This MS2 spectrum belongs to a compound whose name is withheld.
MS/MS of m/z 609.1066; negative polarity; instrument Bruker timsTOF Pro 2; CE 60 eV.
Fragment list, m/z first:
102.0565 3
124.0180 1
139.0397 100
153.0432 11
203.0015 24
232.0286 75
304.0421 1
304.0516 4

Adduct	[2M-H]-
Precursor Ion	C22H29N2O14S2-
Formula	C11H15NO7S
Rdbe	5
Groups	carboxylic acid; ester; methoxy; sulfonamide; furan
Name	(2S)-2-[N-methyl-4-(methoxycarbonyl)-5-methylfuran-2-sulfonamido]propanoic acid
Smiles	O(C)C(=O)c1cc(S(=O)(=O)N(C)C(C)C(=O)O)oc1C
